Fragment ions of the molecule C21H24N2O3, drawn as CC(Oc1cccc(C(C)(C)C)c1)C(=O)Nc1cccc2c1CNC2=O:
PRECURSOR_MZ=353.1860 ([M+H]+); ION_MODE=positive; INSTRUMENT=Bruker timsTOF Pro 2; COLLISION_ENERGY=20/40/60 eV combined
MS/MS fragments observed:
353.1870:999 148.0637:650 204.0896:275 189.0664:230 147.0560:153 175.0507:140 175.0871:132 203.0821:109 132.0814:89 171.0557:81 93.0576:61 120.0684:60 297.1237:57 117.0576:55 130.0654:53 158.0604:53
CCS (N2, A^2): 196.4
